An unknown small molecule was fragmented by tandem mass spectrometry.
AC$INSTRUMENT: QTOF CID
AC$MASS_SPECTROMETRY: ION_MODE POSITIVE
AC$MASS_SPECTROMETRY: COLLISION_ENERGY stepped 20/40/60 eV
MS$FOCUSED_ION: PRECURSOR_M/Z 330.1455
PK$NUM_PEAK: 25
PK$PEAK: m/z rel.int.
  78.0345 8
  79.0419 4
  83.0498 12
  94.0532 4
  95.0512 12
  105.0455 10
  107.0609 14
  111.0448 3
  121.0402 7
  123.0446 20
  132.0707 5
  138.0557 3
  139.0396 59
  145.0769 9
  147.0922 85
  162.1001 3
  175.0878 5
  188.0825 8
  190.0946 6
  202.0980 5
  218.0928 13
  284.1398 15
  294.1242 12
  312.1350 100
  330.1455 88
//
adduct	[M+H]+
formula	C17H19N3O4
groups	amide, lactam, alcohol, pyridine, furan
smiles	Cc1cc(CO)oc1C(=O)NC1CCCN(c2cccnc2)C1=O
